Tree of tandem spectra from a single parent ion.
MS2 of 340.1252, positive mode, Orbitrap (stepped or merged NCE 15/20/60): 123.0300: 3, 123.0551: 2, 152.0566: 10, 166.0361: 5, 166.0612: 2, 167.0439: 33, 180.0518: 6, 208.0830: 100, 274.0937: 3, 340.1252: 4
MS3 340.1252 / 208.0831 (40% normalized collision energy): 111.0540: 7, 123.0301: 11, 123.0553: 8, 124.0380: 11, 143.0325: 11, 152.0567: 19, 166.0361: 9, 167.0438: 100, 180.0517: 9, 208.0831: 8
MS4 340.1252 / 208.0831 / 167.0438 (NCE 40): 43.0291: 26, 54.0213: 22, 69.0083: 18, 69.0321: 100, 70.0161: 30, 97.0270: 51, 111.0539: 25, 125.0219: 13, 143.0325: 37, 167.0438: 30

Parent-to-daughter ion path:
C13H18N5O6+, minus C5H8O4 gives C8H10N5O2+, minus C3H5 gives C5H5N5O2+
Precursor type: [M+H]+
Molecular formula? C13H17N5O6
Assign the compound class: Nucleosides, nucleotides, and analogues > Purine nucleosides
Any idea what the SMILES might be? C=CCn1c(=O)n(C2OC(CO)C(O)C2O)c2[nH]c(N)nc(=O)c21
